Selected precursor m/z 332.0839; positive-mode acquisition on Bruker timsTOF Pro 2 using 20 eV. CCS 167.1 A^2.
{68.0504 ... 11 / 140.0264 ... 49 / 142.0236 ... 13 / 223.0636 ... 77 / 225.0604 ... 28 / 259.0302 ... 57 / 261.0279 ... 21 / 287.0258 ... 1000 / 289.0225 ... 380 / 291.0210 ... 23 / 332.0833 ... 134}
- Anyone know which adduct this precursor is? [M+H]+
- Which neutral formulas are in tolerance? C11H17N5O3S2 (-2.0 ppm), C17H15FNO3P (-2.2 ppm), C11H23ClNO4PS (-2.3 ppm), C13H18ClN3O3S (+2.7 ppm); 77 CHNOPSFCl formulas within 10 ppm
- What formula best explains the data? C13H18ClN3O3S
- In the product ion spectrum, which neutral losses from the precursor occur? C2H7N (dimethylamine or ethylamine) to 287.0258
- Predicted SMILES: CN(C)S(=O)(=O)N(C)C1CCN(c2ccccc2Cl)C1=O
